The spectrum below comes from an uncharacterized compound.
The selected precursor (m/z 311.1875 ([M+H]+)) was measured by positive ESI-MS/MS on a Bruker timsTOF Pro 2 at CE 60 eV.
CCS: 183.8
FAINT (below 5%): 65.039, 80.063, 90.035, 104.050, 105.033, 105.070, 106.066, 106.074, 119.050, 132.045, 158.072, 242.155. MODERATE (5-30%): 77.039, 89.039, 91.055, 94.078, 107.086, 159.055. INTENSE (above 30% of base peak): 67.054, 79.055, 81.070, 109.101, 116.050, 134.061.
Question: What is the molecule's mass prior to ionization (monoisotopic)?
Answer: 310.1794
Question: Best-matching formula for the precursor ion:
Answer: C18H23N4O+
Question: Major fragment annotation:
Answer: 134.061 C8H8NO+, 109.101 C8H13+, 81.070 C6H9+
Question: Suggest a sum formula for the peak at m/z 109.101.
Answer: C8H13+
Question: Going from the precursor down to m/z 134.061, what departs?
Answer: C10H15N3
Question: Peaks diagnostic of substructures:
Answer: 91.055 = benzyl/tropylium; 77.039 = phenyl
Question: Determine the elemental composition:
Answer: C18H22N4O
Question: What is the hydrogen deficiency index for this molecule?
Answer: 10
Question: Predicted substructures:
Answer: amide; benzene ring
Question: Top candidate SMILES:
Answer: O=C(NCC12CCC(CC1)C2)c1ccccc1Cn1cncn1
